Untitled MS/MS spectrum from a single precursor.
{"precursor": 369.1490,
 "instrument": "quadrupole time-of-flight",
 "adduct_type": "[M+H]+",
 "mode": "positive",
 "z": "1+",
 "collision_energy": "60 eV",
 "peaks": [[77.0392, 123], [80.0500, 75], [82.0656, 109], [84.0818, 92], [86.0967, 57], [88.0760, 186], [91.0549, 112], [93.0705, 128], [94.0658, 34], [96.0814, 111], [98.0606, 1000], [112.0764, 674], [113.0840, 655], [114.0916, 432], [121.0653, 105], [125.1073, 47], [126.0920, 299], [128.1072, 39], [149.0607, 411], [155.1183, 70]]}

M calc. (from [M+H]+): 369.1490 - 1.0073 = 368.1417 Da
formula_candidates=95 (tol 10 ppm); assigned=C17H24N2O5S; error=+3.1 ppm; rdbe=7
The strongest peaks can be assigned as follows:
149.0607 C9H9O2+, loss of C8H16N2O3S
126.0920 C7H12NO+, loss of C10H13NO4S
114.0916 C6H12NO+, loss of C11H13NO4S
113.0840 C6H11NO+, loss of C11H14NO4S
112.0764 C6H10NO+, loss of C11H15NO4S
98.0606 C5H8NO+, loss of C12H17NO4S
93.0705 C7H9+, loss of C10H16N2O5S
88.0760 C4H10NO+, loss of C13H15NO4S
77.0392 C6H5+, loss of C11H20N2O5S; phenyl
Give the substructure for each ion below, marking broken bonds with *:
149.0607 *c1cc(C)c(C)c(C(=O)O)c1
98.0606 *C1OCCN(C)C1*
Thus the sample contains 2,3-dimethyl-5-({4-methyl-octahydro-2H-pyrido[4,3-b][1,4]oxazin-6-yl}sulfonyl)benzoic acid (C17H24N2O5S), drawn as Cc1cc(S(=O)(=O)N2CCC3OCCN(C)C3C2)cc(C(=O)O)c1C.
